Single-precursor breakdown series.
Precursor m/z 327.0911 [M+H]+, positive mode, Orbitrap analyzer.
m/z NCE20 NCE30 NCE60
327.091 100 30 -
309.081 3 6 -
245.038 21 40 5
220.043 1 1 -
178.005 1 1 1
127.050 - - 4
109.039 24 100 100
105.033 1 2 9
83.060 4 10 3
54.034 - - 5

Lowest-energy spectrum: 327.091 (C16H15N4O2S+) on top. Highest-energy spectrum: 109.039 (C5H5N2O+) on top.
{"formula": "C16H14N4O2S", "smiles": "CC(=O)c1sc(NC(=O)c2ccnn2C)nc1-c1ccccc1"}
